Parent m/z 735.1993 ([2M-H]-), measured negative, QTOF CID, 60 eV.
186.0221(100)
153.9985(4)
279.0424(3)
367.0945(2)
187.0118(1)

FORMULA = C16H20N2O6S
SMILES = CCC(NS(=O)(=O)c1ccc(C(=O)O)cc1OC)c1c(C)noc1C
